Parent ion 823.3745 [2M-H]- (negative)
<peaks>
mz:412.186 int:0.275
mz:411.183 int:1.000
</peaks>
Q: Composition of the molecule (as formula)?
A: C25H24N4O2
Q: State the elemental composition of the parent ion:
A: C50H47N8O4-
Q: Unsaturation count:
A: 16
Q: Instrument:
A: Bruker timsTOF Pro 2
Q: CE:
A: 40 eV
Q: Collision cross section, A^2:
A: 291.5
